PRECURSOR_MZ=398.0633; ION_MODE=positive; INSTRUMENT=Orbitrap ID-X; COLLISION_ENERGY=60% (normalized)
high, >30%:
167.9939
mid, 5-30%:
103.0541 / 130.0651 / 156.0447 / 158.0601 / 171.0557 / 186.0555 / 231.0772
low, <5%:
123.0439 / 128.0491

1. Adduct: [M+H]+
2. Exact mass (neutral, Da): 397.0555
3. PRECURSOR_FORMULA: C19H16N3O3S2+
4. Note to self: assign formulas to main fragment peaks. 231.0772 C12H11N2O3+, 186.0555 C11H8NO2+, 171.0557 C10H7N2O+, 167.9939 C7H6NS2+, 158.0601 C10H8NO+, 156.0447 C10H6NO+, 130.0651 C9H8N+, 103.0541 C8H7+
5. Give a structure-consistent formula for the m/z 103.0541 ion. C8H7+
6. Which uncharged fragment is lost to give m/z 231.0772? C7H5NS2
7. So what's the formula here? C19H15N3O3S2
8. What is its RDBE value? 14
9. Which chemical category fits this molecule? Hydroxycinnamic acids and derivatives
10. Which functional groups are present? amide, phenol, methoxy, nitrile, thioether, benzene ring, thiazole
11. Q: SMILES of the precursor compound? COc1cc(C=C(C#N)C(N)=O)cc(CSc2nc3ccccc3s2)c1O
12. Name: Tyrphostin AG 825
